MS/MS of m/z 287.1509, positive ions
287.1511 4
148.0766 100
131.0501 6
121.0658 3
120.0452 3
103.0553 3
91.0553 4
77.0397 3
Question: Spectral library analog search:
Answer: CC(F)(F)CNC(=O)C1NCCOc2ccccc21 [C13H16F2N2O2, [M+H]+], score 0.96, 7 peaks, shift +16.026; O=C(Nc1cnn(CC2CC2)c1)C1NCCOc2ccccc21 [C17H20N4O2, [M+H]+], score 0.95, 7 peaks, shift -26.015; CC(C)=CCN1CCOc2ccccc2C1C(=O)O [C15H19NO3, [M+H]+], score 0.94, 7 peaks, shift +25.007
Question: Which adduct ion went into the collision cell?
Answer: [M+H]+
Question: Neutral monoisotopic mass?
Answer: 286.1430
Question: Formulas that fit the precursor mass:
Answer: C9H24Cl2N6 (-1.1 ppm), C15H18N4O2 (+2.3 ppm), C10H18F4N4O (+6.8 ppm); 23 CHNOPSFCl formulas within 10 ppm
Question: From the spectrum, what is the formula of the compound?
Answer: C15H18N4O2
Question: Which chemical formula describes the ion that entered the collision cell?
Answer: C15H19N4O2+
Question: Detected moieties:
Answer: amide; secondary amine; benzene ring; pyrazole
Question: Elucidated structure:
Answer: CCn1cc(NC(=O)C2NCCOc3ccccc32)cn1
Question: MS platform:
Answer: Bruker timsTOF Pro 2
Question: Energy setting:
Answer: 20/40/60 eV combined
Question: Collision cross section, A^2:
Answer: 163.7
